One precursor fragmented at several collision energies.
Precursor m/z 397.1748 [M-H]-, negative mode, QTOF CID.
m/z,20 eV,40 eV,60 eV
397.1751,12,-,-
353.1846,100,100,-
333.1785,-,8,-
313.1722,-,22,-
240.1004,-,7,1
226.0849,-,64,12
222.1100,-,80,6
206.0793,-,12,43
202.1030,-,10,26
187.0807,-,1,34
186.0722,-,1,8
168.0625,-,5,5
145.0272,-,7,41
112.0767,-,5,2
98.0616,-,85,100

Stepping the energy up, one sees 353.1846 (C19H24F3N2O-) lose its lead to 98.0616 (C5H8NO-).
So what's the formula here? C20H25F3N2O3. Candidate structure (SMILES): CN1CCCC(CNC(=O)C2(C(=O)O)CCC2)C1c1ccc(C(F)(F)F)cc1.
